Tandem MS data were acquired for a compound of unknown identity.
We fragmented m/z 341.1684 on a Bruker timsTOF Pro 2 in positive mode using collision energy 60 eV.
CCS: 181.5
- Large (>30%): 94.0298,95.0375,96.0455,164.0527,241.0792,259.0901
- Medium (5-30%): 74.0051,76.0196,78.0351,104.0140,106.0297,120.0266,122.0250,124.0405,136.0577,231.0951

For [M+H]+ the neutral molecule weighs 341.1684 - 1.0073 = 340.1611.
Taking C17H22F2N2O3 from the 45 candidates at 10 ppm (+3.7 ppm error, RDBE 7).
Taking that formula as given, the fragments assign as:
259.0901 C11H13F2N2O3+, loss of C6H10
241.0792 C11H11F2N2O2+, loss of C6H12O
231.0951 C10H13F2N2O2+, loss of C7H10O
164.0527 C6H8F2NO2+, loss of C11H15NO
136.0577 C5H8F2NO+, loss of C12H15NO2
120.0266 C4H4F2NO+, loss of C13H19NO2
Fragment-to-structure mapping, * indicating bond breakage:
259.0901 *Oc1cc(C(=O)N2CCOC(C(F)F)C2)ccn1
241.0792 *c1cc(C(=O)N2CCOC(C(F)F)C2)ccn1
164.0527 *C(=O)N1CCOC(C(F)F)C1
136.0577 *N1CCOC(C(F)F)C1
Our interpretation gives 4-[2-(cyclohexyloxy)pyridine-4-carbonyl]-2-(difluoromethyl)morpholine (C17H22F2N2O3): O=C(c1ccnc(OC2CCCCC2)c1)N1CCOC(C(F)F)C1
Without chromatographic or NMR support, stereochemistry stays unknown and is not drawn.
